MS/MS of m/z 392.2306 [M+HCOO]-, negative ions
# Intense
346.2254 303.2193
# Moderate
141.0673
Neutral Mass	347.2321
Formula	C18H29N5O2
Precursor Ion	C19H30N5O4-
Smiles	CCCC(NC(N)=O)C(=O)Nc1cnc(N2CCCCC2C)c(C)c1
Instrument	Bruker timsTOF Pro 2
Collision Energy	20 eV
Ccs	284.4
